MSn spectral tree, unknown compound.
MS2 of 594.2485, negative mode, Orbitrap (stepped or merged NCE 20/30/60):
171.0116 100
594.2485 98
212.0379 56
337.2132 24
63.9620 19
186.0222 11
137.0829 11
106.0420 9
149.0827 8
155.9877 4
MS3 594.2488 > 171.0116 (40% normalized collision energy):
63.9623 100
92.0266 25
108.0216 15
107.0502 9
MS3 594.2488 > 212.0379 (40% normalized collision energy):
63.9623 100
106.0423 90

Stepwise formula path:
C29H36N7O5S- -(C22H29N7O2)-> C7H7O3S-
C29H36N7O5S- -(C20H26N6O2)-> C9H10NO3S-
What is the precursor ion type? [M-H]-
Formula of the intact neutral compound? C29H37N7O5S
Annotated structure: COc1ccc(S(=O)(=O)NC(CNc2nc(C)nc(N3CCC(c4ccc5c(n4)NCCC5)CC3)c2C)C(=O)O)cc1
